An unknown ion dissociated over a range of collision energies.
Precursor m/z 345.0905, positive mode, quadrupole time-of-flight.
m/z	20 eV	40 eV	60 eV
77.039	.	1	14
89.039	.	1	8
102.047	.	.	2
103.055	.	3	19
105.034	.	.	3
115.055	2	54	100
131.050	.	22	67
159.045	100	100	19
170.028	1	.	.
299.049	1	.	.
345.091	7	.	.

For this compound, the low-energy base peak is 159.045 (C10H7O2+) and the high-energy base peak is 115.055 (C9H7+).
Precursor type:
[M+H]+
Formula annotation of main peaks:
159.045 C10H7O2+, 131.050 C9H7O+, 115.055 C9H7+, 103.055 C8H7+, 77.039 C6H5+
Neutral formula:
C17H16N2O4S
Exam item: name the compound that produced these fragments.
ethyl 2-{[(2H-chromen-3-yl)formamido]methyl}-1,3-thiazole-4-carboxylate
Proposed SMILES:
CCOC(=O)c1csc(CNC(=O)C2=Cc3ccccc3OC2)n1
